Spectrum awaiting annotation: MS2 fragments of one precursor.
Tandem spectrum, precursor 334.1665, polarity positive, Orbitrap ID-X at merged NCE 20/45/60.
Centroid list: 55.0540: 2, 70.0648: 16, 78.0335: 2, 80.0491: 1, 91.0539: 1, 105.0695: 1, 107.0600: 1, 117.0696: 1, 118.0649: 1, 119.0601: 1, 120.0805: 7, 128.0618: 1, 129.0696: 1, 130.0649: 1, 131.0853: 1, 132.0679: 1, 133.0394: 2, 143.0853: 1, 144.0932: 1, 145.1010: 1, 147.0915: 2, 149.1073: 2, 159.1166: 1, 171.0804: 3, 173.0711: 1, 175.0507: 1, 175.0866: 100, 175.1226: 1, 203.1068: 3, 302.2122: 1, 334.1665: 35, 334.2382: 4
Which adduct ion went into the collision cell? [M+H]+
Determine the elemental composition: C19H19N5O
Inferred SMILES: O=C(Nc1cccc(-c2ccn[nH]2)c1)c1ccc(N2CCCC2)nc1
